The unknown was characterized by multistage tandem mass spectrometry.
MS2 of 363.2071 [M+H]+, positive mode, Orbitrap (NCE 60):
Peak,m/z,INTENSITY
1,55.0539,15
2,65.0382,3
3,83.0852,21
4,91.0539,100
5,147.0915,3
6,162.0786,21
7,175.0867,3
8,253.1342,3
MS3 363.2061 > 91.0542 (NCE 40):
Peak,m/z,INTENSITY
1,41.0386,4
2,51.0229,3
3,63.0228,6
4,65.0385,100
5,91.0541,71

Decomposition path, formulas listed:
C23H27N2O2+ -(C16H20N2O2)-> C7H7+
formula: C23H26N2O2
smiles: c1(NC(=O)C2CCCCC2)ccc2c(c1)CCC(=O)N2Cc1ccccc1
